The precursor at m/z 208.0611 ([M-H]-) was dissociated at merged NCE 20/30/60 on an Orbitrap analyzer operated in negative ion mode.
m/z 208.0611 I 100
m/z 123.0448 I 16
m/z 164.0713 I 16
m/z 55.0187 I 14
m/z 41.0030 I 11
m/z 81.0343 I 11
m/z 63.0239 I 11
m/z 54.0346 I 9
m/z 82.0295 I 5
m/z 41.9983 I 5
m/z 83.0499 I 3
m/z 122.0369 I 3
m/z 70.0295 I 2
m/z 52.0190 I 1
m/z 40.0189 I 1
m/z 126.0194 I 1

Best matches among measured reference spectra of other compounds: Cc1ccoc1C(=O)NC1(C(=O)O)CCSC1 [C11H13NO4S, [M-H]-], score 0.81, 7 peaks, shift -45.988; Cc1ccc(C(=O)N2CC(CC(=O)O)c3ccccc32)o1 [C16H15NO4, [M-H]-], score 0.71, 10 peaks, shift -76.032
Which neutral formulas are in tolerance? C8H13F2NOS (-1.0 ppm), C5H12ClN5O2 (+2.0 ppm), C10H11NO4 (-2.1 ppm), C11H12FNS (+4.4 ppm)
Composition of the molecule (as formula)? C10H11NO4
Which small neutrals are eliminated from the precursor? CO2 (carbon dioxide) to 164.0713
Any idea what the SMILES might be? Cc1ccoc1C(=O)NC1(C(=O)O)CC1
